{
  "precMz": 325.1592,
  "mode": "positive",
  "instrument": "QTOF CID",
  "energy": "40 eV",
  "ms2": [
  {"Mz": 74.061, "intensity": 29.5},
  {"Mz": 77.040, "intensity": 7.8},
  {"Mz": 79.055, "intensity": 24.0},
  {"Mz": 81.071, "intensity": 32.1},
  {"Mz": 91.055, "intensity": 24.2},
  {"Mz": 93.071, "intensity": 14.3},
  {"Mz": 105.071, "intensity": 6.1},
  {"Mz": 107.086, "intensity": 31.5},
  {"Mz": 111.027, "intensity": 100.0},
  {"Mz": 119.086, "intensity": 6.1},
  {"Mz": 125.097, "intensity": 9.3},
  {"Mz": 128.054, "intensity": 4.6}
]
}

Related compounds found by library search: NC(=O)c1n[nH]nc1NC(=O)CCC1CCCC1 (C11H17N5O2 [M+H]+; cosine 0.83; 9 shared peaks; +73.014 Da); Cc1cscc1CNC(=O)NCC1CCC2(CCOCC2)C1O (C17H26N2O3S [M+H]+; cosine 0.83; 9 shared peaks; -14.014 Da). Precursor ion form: [M+H]+. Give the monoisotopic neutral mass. 324.1508. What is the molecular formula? C16H24N2O3S. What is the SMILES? O=C(NCCc1ccsc1)NC1CCOC2(CCOCC2)C1.
